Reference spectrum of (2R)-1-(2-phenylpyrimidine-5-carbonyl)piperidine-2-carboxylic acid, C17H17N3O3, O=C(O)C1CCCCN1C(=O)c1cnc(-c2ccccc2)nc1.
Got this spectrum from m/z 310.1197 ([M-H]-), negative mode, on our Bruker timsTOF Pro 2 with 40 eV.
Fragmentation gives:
- intense, >30%: 155.0613
- moderate, 5-30%: 136.0767	264.1138
- faint, <5%: 266.1288	183.0560	235.0750	134.0613
